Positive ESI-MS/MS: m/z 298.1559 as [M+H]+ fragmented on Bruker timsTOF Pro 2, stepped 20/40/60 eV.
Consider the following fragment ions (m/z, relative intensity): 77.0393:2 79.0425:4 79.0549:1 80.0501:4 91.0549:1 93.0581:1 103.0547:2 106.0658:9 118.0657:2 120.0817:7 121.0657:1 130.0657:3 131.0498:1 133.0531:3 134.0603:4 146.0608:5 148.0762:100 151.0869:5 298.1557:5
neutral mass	297.1477
precursor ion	C17H20N3O2+
fragments	151.0869 C8H11N2O+, 148.0762 C9H10NO+, 146.0608 C9H8NO+, 120.0817 C8H10N+, 106.0658 C7H8N+
formula	C17H19N3O2
rdbe	10
groups	amide, pyridine
smiles	Cc1cnc(C(=O)NC2CCOC2c2ccncc2)c(C)c1
